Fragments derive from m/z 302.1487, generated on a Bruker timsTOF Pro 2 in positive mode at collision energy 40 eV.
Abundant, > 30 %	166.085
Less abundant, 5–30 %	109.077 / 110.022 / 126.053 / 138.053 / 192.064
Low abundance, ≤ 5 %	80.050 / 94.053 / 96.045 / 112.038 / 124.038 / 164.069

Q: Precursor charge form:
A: [M+H]+
Q: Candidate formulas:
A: C10H20N7O2P (-0.6 ppm), C14H18F3N3O (+4.1 ppm), C12H15N9O (+4.9 ppm), C8H21ClFN7O2 (-5.0 ppm), C14H24NO4P (-9.5 ppm); 30 CHNOPSFCl formulas within 10 ppm
Q: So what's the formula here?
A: C14H18F3N3O
Q: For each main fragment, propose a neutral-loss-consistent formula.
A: 166.085 C7H11F3N+; 138.053 C5H7F3N+; 126.053 C4H7F3N+
Q: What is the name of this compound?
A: N-methyl-N-(pyridin-3-yl)-1-(2,2,2-trifluoroethyl)piperidine-3-carboxamide
Q: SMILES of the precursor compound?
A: C1(C(=O)N(C)c2cccnc2)CCCN(CC(F)(F)F)C1
